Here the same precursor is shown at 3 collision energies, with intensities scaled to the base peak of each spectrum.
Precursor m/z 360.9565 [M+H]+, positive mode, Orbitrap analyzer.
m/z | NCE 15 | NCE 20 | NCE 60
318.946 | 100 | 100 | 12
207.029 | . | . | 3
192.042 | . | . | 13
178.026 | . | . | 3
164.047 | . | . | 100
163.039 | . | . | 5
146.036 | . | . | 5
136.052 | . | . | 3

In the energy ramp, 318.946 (C10H8IO4+) starts as the base peak and 164.047 (C9H8O3+) ends as it.
{"fragments": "318.946 C10H8IO4+; 192.042 C10H8O4+; 164.047 C9H8O3+", "formula": "C12H9IO5", "smiles": "Oc1cc(OC(C)=O)c2c(=O)cc(C)oc2c1I"}
